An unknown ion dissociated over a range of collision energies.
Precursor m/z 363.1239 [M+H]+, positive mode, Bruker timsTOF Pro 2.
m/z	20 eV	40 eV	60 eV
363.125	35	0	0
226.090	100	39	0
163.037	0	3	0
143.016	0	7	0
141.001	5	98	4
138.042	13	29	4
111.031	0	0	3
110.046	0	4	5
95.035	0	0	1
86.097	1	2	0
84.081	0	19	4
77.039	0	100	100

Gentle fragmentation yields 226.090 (C11H16NO2S+) as the main ion, while stronger fragmentation makes 77.039 (C6H5+) the main ion.
1. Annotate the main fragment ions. 226.090 C11H16NO2S+, 141.001 C6H5O2S+, 138.042 C4H4N5O+, 84.081 C5H10N+, 77.039 C6H5+
2. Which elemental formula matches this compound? C15H18N6O3S
3. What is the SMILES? CC(C)(C)C(NS(=O)(=O)c1ccccc1)c1nc(-c2nnc[nH]2)no1
